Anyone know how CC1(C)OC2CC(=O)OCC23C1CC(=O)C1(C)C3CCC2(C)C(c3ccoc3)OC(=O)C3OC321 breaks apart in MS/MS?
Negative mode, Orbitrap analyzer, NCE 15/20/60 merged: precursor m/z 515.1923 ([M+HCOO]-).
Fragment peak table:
+++, 30-100%: 469.1852
++, 5-30%: 44.9977	515.1901
+, 0-5%: 229.1221	411.1427	471.1989
